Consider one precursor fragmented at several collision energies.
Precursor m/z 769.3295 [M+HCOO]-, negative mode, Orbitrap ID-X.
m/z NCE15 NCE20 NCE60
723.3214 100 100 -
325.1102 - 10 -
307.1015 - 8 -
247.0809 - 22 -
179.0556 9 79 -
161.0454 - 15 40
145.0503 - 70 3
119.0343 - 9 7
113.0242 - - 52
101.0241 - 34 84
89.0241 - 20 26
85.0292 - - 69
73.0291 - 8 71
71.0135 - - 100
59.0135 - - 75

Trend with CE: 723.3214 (C36H51O15-) dominant early, 71.0135 (C3H3O2-) dominant late.
- Major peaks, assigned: 723.3214 C36H51O15-; 247.0809 C10H15O7-; 179.0556 C6H11O6-; 161.0454 C6H9O5-; 145.0503 C6H9O4-; 113.0242 C5H5O3-; 101.0241 C4H5O3-; 89.0241 C3H5O3-
- Identify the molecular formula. C36H52O15
- Chemical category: Lipids and lipid-like molecules > Steroids and steroid derivatives > Steroid lactones
- State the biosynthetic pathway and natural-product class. Terpenoids; Steroids
- Propose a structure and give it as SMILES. CC1OC(OC2CCC3(C=O)C4CCC5(C)C(c6ccc(=O)oc6)CCC5(O)C4CCC3(O)C2)C(O)C(O)C1OC1OC(CO)C(O)C(O)C1O
- Proposed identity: Hellebrin
- Give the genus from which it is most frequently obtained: Helleborus
